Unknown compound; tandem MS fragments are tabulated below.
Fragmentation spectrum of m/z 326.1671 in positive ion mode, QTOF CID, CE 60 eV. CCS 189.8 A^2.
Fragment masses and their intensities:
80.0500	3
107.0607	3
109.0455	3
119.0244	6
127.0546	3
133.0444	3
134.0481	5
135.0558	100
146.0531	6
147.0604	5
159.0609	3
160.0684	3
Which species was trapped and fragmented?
[M+H]+
What's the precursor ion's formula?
C19H21FN3O+
Fragment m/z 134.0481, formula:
C7H6N2O+
Loss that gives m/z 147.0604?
C9H13N3O
Any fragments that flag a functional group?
109.0455 = fluorobenzyl
Suggest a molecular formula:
C19H20FN3O
Does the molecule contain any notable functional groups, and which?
urea; benzene ring; pyridine; aryl fluoride
2D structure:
N(C(=O)N1CCC(=Cc2cccc(F)c2)CC1)c1ccnc(C)c1
